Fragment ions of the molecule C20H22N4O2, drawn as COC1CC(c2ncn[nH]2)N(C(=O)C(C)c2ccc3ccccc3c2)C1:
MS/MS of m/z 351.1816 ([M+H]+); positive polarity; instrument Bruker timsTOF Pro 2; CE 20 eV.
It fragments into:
intense, over 30%: 169.1090; 351.1827 | moderate, 5 to 30%: 155.0864 | faint, up to 5%: 100.0763; 137.0831
